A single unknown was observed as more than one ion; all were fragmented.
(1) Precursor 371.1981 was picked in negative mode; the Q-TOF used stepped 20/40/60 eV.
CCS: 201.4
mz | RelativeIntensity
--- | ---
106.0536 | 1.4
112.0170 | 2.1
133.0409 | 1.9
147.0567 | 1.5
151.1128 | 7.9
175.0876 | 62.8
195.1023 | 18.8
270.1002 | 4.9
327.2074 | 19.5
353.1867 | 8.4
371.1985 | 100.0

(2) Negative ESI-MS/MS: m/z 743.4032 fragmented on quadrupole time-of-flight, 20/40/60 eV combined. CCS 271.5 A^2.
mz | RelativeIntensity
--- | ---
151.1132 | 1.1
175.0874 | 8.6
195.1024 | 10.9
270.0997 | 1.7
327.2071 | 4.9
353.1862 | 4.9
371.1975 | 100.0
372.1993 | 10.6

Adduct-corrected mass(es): 372.2054 from 371.1981 as [M-H]-; 372.2052 from 743.4032 as [2M-H]-.
Anyone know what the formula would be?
C21H28N2O4
Which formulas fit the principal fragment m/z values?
from the [2M-H]- precursor, 371.1975 C21H27N2O4-; 353.1862 C21H25N2O3-; 327.2071 C20H27N2O2-; 195.1024 C11H15O3-; 175.0874 C10H11N2O-
Proposed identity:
3-cyclohexyl-3-methyl-3-{[4-(2-oxopyrrolidin-1-yl)phenyl]carbamoyl}propanoic acid
Resolved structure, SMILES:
CC(CC(=O)O)(C(=O)Nc1ccc(N2CCCC2=O)cc1)C1CCCCC1
